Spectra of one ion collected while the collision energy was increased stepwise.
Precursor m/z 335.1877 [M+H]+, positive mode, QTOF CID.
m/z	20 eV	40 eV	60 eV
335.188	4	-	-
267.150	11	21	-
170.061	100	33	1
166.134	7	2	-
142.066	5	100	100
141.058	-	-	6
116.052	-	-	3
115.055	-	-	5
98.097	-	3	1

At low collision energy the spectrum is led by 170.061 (C11H8NO+); at high energy, 142.066 (C10H8N+) takes over.
1. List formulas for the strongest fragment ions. 267.150 C17H19N2O+; 170.061 C11H8NO+; 142.066 C10H8N+
2. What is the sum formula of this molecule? C20H22N4O
3. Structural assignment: O=C(Cc1cccc2cccnc12)N1CCCCC1Cn1cccn1
